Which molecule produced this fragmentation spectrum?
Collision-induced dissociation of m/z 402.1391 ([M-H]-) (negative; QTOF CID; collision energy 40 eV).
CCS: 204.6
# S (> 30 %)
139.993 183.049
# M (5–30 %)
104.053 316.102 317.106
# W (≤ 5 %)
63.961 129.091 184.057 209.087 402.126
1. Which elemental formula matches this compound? C21H25NO5S
2. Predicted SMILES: CC(CN(Cc1ccccc1)C(=O)c1ccc(S(=O)(=O)C(C)C)cc1)C(=O)O
